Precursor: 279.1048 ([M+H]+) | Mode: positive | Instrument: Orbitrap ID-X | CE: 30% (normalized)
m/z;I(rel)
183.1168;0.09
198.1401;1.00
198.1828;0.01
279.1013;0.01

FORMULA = C15H18O3S
PRECURSOR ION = C15H19O3S+
FRAGMENTS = 198.1401 C15H18+, 183.1168 C14H15+
CLASS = Prenol lipids / Sesquiterpenoids
GROUPS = sulfonic acid
NAME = Gualenic acid
SMILES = Cc1cc(S(=O)(=O)O)c2c(C)ccc(C(C)C)cc1-2
